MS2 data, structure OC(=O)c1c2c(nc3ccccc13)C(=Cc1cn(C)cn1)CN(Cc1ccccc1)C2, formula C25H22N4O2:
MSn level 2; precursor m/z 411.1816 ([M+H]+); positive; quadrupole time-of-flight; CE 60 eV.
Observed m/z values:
91.055 100 C7H7+
181.077 29 C12H9N2+
95.061 18
219.091 17 C15H11N2+
275.130 17 C17H15N4+
225.067 16 C13H9N2O2+
232.090 12 C15H10N3+
247.111 11
CCS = 202.6
